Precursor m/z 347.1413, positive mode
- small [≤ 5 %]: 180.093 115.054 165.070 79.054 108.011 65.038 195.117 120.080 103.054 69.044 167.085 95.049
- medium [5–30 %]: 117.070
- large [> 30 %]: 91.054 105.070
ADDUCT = [M+H]+
FORMULA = C18H22N2O3S
DIAGNOSTIC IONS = 91.054 = benzyl/tropylium
SMILES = C(=O)(CN(Cc1ccccc1)S(C)(=O)=O)NCc1ccc(C)cc1
INSTRUMENT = Orbitrap ID-X
COLLISION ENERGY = NCE 60
